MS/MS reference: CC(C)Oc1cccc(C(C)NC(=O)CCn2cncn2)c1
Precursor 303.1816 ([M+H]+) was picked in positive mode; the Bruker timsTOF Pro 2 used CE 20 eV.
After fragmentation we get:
72.0444  6 [C3H6NO+]
121.0651  16 [C8H9O+]
124.0508  4 [C5H6N3O+]
141.0775  43 [C5H9N4O+]
163.1124  100 [C11H15O+]
192.1027  3 [C11H14NO2+]
261.1346  13 [C13H17N4O2+]
303.1818  22 [C16H23N4O2+]
